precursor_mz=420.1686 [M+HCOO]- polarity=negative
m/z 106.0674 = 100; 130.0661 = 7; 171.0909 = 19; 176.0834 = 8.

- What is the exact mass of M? 375.1695
- Candidate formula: C21H21N5O2
- List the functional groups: amide; urea; benzene ring; pyrazole
- In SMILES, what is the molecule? Cc1cccc(-n2ncc(C(=O)Nc3cccc(N4CCNC4=O)c3)c2C)c1
- Identify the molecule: 5-methyl-1-(3-methylphenyl)-N-[3-(2-oxoimidazolidin-1-yl)phenyl]-1H-pyrazole-4-carboxamide
- Which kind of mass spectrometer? Bruker timsTOF Pro 2
- Which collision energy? 60 eV
- CCS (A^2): 208.4
